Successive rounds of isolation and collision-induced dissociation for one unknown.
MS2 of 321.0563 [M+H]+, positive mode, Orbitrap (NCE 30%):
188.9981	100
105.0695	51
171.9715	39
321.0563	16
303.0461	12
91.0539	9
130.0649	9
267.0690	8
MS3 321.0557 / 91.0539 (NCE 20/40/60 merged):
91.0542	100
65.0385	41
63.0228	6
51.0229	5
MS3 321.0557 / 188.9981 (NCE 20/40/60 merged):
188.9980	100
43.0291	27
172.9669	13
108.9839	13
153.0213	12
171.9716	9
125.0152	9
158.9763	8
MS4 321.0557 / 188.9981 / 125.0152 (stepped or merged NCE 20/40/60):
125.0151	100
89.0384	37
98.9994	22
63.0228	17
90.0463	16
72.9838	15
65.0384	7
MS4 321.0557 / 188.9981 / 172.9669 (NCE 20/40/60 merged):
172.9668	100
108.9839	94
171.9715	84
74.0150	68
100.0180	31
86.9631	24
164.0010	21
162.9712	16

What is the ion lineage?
C16H15Cl2N2O+, minus C9H8Cl2N2O gives C7H7+
C16H15Cl2N2O+, minus C9H8O gives C7H7Cl2N2+, minus CH4 gives C6H3Cl2N2+
{"formula": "C16H14Cl2N2O", "name": "N'-(2,3-dichlorobenzylidene)-3-phenylpropanohydrazide", "smiles": "O=C(CCc1ccccc1)NN=Cc1cccc(Cl)c1Cl"}
